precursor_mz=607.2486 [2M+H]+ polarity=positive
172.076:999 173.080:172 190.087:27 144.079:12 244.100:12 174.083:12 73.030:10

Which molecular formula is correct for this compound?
C15H17N3O4
Contained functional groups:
ester; amide; imide; aniline nitrogen; urea; benzene ring
Structure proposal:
CC(OC(=O)c1ccc(N2CC=CC2)cc1)C(=O)NC(N)=O
MS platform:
Bruker timsTOF Pro 2
Which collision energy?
20/40/60 eV combined
CCS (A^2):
235.3
